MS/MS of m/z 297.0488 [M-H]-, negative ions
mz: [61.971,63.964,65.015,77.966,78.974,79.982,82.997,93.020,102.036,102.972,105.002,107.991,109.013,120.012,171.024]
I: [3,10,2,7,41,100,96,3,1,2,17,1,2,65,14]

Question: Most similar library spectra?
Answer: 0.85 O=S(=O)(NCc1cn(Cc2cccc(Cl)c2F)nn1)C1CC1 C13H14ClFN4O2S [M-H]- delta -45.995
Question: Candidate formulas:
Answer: C11H14N4O2S2 (+0.9 ppm), C10H16ClFN2O3S (+2.2 ppm), C9H11N6O4P (-6.3 ppm), C10H16ClF5S (-6.9 ppm), C11H6F4N6 (-9.8 ppm); 62 CHNOPSFCl formulas within 10 ppm
Question: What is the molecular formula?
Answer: C11H14N4O2S2
Question: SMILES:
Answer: O=S(=O)(NCc1cn(Cc2cccs2)nn1)C1CC1
Question: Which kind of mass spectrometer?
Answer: Bruker timsTOF Pro 2
Question: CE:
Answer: 60 eV
Question: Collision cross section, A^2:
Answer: 173.1
